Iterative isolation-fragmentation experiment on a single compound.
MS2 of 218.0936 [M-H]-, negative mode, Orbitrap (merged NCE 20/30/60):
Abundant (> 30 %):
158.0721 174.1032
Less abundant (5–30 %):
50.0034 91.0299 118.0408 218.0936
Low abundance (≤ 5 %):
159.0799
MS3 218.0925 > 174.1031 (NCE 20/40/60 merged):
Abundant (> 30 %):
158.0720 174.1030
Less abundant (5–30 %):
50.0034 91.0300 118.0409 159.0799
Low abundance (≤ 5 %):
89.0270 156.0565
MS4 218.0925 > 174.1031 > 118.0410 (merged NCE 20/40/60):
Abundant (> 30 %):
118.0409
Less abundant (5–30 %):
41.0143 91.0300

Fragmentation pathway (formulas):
C11H12N3O2- -(CO2)-> C10H12N3- -(C4H8)-> C6H4N3-
Composition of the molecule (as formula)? C11H13N3O2. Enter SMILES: CC(C)(C)c1nnc2ccc(C(=O)O)cn12.
